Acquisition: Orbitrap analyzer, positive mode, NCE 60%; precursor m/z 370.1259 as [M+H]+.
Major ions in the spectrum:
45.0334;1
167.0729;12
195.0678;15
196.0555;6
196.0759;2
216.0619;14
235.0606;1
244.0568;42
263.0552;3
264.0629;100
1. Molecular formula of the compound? C18H18F3NO4
2. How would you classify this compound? Benzoic acids and derivatives
3. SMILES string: O=C(OCCOCCO)c1ccccc1Nc1cccc(C(F)(F)F)c1
4. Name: Etofenamate
